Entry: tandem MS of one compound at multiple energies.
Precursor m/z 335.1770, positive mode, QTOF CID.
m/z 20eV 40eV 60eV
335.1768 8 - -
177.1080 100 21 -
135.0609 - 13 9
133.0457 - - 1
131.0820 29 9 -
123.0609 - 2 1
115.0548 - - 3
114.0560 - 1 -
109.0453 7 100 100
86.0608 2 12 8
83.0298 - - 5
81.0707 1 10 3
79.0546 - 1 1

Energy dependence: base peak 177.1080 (C12H14F+) at low CE -> 109.0453 (C7H6F+) at high CE.
Question: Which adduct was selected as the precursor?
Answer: [M+H]+
Question: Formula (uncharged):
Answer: C18H23FN2O3
Question: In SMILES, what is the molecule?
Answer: NC(=O)C1CN(C(=O)C2(c3cccc(F)c3)CCCCC2)CCO1
